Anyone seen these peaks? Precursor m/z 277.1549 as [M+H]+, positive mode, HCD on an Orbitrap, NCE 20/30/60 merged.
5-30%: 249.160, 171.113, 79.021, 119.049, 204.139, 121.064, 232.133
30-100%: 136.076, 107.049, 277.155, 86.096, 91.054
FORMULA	C15H20N2O3
NAME	cyclo(L-Tyr-L-Leu)
SMILES	CC(C)CC1NC(=O)C(Cc2ccc(O)cc2)NC1=O
